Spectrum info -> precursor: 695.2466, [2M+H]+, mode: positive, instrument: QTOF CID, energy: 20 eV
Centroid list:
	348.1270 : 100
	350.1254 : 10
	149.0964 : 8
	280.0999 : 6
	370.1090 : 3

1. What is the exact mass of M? 347.1191
2. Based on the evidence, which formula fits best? C18H21NO4S
3. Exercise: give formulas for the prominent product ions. 348.1270 C18H22NO4S+; 280.0999 C14H18NO3S+; 149.0964 C10H13O+
4. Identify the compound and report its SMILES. CC1CCN(C(=O)c2cccc(S(C)(=O)=O)c2)C(c2ccco2)C1
